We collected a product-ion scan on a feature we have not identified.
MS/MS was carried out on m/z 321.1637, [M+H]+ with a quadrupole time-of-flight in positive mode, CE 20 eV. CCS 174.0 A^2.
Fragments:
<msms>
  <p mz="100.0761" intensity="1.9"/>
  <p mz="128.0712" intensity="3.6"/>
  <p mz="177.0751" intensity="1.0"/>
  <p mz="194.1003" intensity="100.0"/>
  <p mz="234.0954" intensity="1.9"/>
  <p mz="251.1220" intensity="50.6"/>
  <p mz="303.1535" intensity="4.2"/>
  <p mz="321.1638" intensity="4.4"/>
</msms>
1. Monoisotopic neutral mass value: 320.1558
2. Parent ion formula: C17H25N2O2S+
3. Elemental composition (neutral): C17H24N2O2S
4. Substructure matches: amide; thioether; benzene ring; pyrrolidine
5. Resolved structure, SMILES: CCCC(=O)NCC(=O)N1CCC(CSc2ccccc2)C1
